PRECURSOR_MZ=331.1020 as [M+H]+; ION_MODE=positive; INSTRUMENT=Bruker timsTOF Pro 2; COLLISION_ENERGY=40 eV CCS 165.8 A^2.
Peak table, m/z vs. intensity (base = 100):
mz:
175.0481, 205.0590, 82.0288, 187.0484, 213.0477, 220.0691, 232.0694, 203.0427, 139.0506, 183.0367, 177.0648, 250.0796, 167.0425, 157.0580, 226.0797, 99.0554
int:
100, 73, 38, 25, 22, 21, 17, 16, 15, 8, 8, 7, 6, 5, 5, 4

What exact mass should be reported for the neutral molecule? 330.0940. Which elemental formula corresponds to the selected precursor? C13H14F3N4O3+. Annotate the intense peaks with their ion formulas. 205.0590 C8H8F3N2O+, 175.0481 C7H6F3N2+, 82.0288 C4H4NO+. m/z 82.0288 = C4H4NO+. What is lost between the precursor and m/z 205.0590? C5H6N2O2. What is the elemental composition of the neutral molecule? C13H13F3N4O3. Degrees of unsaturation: 8. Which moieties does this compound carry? amide; pyrazole; trifluoromethyl. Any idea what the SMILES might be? O=C(Cn1nc(C(F)(F)F)c2c1CCOC2)NCc1cocn1.
